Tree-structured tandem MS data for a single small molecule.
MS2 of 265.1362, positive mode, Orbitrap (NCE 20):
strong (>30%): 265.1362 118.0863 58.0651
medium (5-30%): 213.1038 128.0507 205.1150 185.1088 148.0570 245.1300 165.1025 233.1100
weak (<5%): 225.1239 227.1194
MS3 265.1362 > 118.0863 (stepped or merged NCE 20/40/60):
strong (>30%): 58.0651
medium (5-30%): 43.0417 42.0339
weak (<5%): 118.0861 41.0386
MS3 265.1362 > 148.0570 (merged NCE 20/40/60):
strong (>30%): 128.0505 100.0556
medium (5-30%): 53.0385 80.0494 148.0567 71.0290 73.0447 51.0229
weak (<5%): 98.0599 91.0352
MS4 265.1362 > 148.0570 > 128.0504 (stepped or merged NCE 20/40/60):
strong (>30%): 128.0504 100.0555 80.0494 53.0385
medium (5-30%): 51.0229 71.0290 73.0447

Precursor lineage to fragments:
C11H19F2N2O3+ -(C6H7F2NO)-> C5H12NO2+
C11H19F2N2O3+ -(C5H11NO2)-> C6H8F2NO+ -(FH)-> C6H7FNO+
How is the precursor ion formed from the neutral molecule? [M+H]+. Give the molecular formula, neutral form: C11H18F2N2O3. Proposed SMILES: CCC(NC(=O)C1CCNCC1(F)F)C(=O)OC.
